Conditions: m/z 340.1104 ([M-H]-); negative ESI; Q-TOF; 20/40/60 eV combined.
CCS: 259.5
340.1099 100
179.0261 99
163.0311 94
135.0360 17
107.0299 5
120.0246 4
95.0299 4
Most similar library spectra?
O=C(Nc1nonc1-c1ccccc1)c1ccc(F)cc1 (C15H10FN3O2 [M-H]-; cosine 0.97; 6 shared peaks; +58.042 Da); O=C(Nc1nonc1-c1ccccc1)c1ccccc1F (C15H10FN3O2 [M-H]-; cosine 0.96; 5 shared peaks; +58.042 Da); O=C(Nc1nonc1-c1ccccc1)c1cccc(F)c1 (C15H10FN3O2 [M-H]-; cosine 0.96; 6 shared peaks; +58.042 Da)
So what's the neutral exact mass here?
341.1176
Formulas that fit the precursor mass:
C18H16FN3O3 (+0.3 ppm), C15H23ClF3NS (-4.4 ppm), C13H19N5O4S (+5.6 ppm), C10H15N9O5 (-5.7 ppm), C12H21ClFN3O5 (+6.7 ppm); 64 CHNOPSFCl formulas within 10 ppm
Empirical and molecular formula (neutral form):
C18H16FN3O3
MS2 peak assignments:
120.0246 C7H3FN-, 107.0299 C7H4F-, 95.0299 C6H4F-
What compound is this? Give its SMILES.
CC(C)Oc1ccc(-c2nonc2NC(=O)c2ccc(F)cc2)cc1
